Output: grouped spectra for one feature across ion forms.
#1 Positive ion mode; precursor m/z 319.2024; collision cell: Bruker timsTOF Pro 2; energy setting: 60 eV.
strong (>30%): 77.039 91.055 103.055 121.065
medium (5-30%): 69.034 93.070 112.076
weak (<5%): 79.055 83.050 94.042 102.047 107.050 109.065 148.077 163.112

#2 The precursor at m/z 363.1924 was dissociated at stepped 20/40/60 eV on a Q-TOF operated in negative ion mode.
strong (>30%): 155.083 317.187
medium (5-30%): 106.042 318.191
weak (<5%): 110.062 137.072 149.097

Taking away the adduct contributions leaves 318.1951 from 319.2024 as [M+H]+, 318.1942 from 363.1924 as [M+HCOO]-.
- Formula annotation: C18H26N2O3
- What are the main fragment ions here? from the [M+HCOO]- precursor, 317.187 C18H25N2O3-; 155.083 C7H11N2O2-; 149.097 C10H13O-; 106.042 C7H6O-
- Can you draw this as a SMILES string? CCCOc1cccc(CCNC(=O)C2CC(C)CC(=O)N2)c1
- Proposed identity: (2S,4S)-4-methyl-6-oxo-N-[2-(3-propoxyphenyl)ethyl]piperidine-2-carboxamide
